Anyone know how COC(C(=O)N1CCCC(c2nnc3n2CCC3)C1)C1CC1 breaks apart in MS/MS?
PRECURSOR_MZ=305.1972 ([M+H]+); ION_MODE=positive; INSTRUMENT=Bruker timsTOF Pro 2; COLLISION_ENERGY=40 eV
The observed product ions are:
[273.1726]=19.4 (C15H21N4O+)
[245.1770]=3.1 (C14H21N4+)
[219.1249]=56.9 (C11H15N4O+)
[193.1455]=100.0 (C10H17N4+)
[191.1299]=5.5 (C10H15N4+)
[190.0980]=3.3 (C10H12N3O+)
[176.1190]=42.6 (C10H14N3+)
[164.1184]=43.5 (C9H14N3+)
[163.1103]=8.5
[162.1031]=10.0 (C9H12N3+)
[148.0873]=4.3 (C8H10N3+)
[136.1129]=2.9 (C9H14N+)
[136.0873]=22.4 (C7H10N3+)
[124.0876]=7.9 (C6H10N3+)
[85.0652]=8.3 (C5H9O+)
[81.0339]=2.7 (C5H5O+)
